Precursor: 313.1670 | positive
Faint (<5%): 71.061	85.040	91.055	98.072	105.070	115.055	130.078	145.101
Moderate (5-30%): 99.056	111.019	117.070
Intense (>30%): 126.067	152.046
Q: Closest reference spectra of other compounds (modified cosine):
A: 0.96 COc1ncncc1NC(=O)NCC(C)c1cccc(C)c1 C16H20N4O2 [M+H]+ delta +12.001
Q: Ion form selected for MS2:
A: [M+H]+
Q: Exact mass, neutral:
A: 312.1586
Q: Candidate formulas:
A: C9H22ClFN8O (+2.6 ppm), C17H20N4O2 (+3.5 ppm), C13H25FO7 (+4.1 ppm), C17H28OS2 (+5.0 ppm), C14H24N4O2S (-7.3 ppm); 31 CHNOPSFCl formulas within 10 ppm
Q: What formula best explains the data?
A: C17H20N4O2
Q: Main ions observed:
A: 152.046 C6H6N3O2+, 126.067 C5H8N3O+, 117.070 C9H9+
Q: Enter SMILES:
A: COc1ncncc1NC(=O)NCC1(c2ccccc2C)CC1
Q: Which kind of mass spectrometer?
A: Bruker timsTOF Pro 2
Q: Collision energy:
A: 40 eV
Q: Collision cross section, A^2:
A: 175.0
